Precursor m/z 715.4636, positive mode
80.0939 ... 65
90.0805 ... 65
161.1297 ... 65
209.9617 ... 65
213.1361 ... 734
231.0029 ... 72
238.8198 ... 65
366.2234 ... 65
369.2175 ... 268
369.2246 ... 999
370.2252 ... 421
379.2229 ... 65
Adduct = [2M+Na]+
Formula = C19H30N4O2
Groups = tertiary amine, aniline nitrogen, urea, benzene ring, piperidine, morpholine
Smiles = CN1CCOC(CNC(=O)N2CCC(N(C)c3ccccc3)CC2)C1
Instrument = Bruker timsTOF Pro 2
Collision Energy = 60 eV
Ccs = 274.4
